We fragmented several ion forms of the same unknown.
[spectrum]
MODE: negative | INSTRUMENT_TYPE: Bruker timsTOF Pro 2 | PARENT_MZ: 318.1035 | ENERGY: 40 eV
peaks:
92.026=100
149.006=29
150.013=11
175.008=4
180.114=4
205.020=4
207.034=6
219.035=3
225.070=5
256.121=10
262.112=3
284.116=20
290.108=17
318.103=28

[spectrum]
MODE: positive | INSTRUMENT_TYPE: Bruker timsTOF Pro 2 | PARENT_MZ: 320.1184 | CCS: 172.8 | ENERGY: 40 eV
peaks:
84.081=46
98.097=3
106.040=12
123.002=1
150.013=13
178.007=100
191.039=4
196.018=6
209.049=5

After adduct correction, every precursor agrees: 319.1108 from 318.1035 as [M-H]-, 319.1111 from 320.1184 as [M+H]+.
- Which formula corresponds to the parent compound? C14H17N5O2S
- Fragment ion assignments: from the [M+H]+ precursor, 209.049 C8H9N4OS+; 196.018 C7H6N3O2S+; 178.007 C7H4N3OS+; 150.013 C6H4N3S+; 84.081 C5H10N+
- Structure, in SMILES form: CN(C(=O)c1csc(-c2cn[nH]c2)n1)C1CCCCNC1=O
- Best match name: N-methyl-N-(2-oxoazepan-3-yl)-2-(1H-pyrazol-4-yl)-1,3-thiazole-4-carboxamide
